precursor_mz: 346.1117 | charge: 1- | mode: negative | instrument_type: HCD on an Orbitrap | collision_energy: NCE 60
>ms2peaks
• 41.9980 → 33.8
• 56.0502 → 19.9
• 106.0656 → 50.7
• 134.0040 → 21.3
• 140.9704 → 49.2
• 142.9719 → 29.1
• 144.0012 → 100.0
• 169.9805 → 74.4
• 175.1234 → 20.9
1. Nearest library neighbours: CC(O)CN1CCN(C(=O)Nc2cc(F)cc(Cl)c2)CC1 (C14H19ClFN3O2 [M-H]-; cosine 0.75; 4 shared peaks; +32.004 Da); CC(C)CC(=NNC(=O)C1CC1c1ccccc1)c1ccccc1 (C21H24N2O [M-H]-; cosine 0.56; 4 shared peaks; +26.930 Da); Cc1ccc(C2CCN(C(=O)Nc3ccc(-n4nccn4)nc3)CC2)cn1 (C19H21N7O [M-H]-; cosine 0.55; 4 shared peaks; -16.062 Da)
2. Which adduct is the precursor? [M-H]-
3. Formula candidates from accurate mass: C10H23ClFN5O3S (-1.3 ppm), C18H19ClFN3O (-3.1 ppm), C9H20F3N7S2 (+4.6 ppm); 36 CHNOPSFCl formulas within 5 ppm
4. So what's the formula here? C18H19ClFN3O
5. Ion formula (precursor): C18H18ClFN3O-
6. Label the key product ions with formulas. 175.1234 C11H15N2-; 144.0012 C6H4ClFN-; 134.0040 C7HFNO-; 106.0656 C7H8N-; 41.9980 CNO-
7. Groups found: aniline nitrogen, urea, benzene ring, piperazine, aryl fluoride, aryl chloride
8. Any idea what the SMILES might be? Cc1ccccc1N1CCN(C(=O)Nc2ccc(F)c(Cl)c2)CC1
